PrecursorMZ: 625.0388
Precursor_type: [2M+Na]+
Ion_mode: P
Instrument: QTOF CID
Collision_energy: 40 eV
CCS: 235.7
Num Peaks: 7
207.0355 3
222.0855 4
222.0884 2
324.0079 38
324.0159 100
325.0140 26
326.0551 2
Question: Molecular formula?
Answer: C12H12FNO3S2
